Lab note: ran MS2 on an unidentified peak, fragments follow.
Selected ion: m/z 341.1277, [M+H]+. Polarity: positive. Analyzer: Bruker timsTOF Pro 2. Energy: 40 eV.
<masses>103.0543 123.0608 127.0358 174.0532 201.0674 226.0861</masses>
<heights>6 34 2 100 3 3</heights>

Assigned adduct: [M+H]+. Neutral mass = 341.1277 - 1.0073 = 340.1204 Da.
Taking C17H16F4N2O from the 71 candidates at 10 ppm (+1.6 ppm error, RDBE 9).
Peak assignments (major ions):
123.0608 C8H8F+, loss of C9H9F3N2O
103.0543 C8H7+, loss of C9H10F4N2O
Which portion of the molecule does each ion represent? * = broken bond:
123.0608 *CCc1ccc(F)cc1
103.0543 *CCc1ccc(*)cc1
Structure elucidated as O=C(CNc1ccc(C(F)(F)F)cc1)NCCc1ccc(F)cc1; its formula is C17H16F4N2O.
